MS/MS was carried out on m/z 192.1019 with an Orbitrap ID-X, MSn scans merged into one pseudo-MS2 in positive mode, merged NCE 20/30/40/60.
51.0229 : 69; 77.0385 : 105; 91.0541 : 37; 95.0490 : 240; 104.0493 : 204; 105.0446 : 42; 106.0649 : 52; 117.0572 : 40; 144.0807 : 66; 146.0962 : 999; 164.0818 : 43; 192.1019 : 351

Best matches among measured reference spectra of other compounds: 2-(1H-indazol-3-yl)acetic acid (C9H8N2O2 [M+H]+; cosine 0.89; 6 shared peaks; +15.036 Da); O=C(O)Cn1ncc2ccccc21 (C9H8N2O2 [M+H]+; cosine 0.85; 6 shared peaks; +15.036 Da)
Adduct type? [M+H]+
Molecular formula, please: C11H13NO2
Which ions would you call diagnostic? 77.0385 = phenyl
Sum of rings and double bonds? 6
Give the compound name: 1-phenylpyrrolidine-2-carboxylic acid
Molecular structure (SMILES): c1ccccc1N1CCCC1C(=O)O
